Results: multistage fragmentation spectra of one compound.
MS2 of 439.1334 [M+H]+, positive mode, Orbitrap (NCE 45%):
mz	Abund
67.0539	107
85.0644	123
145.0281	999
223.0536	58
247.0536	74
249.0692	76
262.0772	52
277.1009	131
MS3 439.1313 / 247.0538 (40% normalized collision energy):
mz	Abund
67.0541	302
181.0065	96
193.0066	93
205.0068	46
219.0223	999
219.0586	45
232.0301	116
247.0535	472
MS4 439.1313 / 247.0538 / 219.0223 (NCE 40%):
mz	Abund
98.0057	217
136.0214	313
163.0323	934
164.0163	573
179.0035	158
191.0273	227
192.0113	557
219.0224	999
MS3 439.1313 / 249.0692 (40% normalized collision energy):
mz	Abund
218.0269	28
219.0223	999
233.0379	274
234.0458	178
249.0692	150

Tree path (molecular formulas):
C23H23N2O5S+, minus C11H12O3 gives C12H11N2O2S+, minus C2H4 gives C10H7N2O2S+
C23H23N2O5S+, minus C11H10O3 gives C12H13N2O2S+
- Determine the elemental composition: C23H22N2O5S
- Give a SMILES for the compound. COc1ccc(OC)c2sc(N(CC3CCCO3)C(=O)c3cc4ccccc4o3)nc12
